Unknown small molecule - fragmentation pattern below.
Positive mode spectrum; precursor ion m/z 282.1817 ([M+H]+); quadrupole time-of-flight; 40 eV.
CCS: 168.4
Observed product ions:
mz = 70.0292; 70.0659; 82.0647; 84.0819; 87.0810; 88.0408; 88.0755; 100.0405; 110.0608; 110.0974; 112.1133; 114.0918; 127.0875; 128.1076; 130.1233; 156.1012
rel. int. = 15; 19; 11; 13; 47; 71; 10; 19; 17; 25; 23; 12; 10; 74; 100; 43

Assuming [M+H]+, subtracting the adduct gives 282.1817 - 1.0073 = 281.1744 Da for the neutral.
Exam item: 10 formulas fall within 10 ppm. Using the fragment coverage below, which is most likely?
C14H23N3O3 +1.7 ppm, 100%
C11H24FN3O4 -2.4 ppm, 72%
C12H28NO4P -4.2 ppm, 72%
C8H24N7O2P +5.4 ppm, 97%
Fragment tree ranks C14H23N3O3 first (+1.7 ppm, RDBE 5).
Consistent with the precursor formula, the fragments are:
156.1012 C8H14NO2+, loss of C6H10N2O
130.1233 C7H16NO+, loss of C7H8N2O2
128.1076 C7H14NO+, loss of C7H10N2O2
112.1133 C7H14N+, loss of C7H10N2O3
110.0974 C7H12N+, loss of C7H12N2O3
100.0405 C4H6NO2+, loss of C10H18N2O
88.0408 C3H6NO2+, loss of C11H18N2O
87.0810 C5H11O+, loss of C9H13N3O2
70.0659 C4H8N+, loss of C10H16N2O3
Assign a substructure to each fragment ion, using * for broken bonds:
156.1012 *C(=O)N1CCOC(C)(CC)C1
130.1233 *N1CCOC(C)(CC)C1
128.1076 *N1CCOC(C)(CC)C1
So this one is 2-ethyl-N-(3-ethyl-5-methyl-1,2-oxazol-4-yl)-2-methylmorpholine-4-carboxamide, C14H23N3O3, with SMILES CCc1noc(C)c1NC(=O)N1CCOC(C)(CC)C1.
